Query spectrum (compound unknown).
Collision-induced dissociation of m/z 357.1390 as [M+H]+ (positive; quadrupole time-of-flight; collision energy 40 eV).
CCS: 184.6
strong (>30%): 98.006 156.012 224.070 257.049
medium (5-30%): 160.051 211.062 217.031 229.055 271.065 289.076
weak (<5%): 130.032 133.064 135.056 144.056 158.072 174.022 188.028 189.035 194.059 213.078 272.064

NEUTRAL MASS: 356.1307
FRAGMENTS: 257.049 C12H9N4OS+, 156.012 C6H6NO2S+, 98.006 C4H4NS+
FORMULA: C18H20N4O2S
SMILES: COCc1nc(C(=O)Nc2nc3ccccc3n2C2CCCC2)cs1
